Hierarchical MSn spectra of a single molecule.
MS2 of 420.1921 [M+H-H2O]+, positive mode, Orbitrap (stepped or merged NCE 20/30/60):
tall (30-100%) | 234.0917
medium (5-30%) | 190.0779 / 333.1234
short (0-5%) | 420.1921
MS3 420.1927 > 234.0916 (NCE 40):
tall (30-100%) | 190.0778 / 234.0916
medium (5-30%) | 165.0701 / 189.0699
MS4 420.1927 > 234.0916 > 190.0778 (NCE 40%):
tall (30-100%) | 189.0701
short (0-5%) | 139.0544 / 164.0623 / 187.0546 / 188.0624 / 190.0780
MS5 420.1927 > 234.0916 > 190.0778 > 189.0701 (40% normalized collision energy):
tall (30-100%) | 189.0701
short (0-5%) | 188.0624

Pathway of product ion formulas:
C24H26N3O4+ -(C8H14N2O3)-> C16H12NO+ -(CH2NO)-> C15H10+ -(H)-> C15H9+
formula	C24H27N3O5
class	Benzenoids > Benzene and substituted derivatives > Benzoic acids and derivatives
smiles	CC(O)C(NC(=O)c1ccc(C#Cc2ccc(CN3CCOCC3)cc2)cc1)C(=O)NO
